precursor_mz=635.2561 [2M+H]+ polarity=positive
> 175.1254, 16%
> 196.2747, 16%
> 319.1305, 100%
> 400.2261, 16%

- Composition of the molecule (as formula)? C15H18F3NO3
- Which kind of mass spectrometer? Bruker timsTOF Pro 2
- Collision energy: 20 eV
- CCS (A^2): 231.4
